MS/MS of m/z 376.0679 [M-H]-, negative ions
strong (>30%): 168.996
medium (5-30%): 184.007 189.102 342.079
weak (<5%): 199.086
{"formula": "C18H17ClFN3OS", "precursor_ion": "C18H16ClFN3OS-", "class": "Benzenoids > Benzene and substituted derivatives > Halobenzenes", "smiles": "Cc1ccc(C2CC2C(=O)NNC(=S)Nc2ccc(F)c(Cl)c2)cc1", "instrument": "Orbitrap ID-X", "collision_energy": "NCE 30%"}
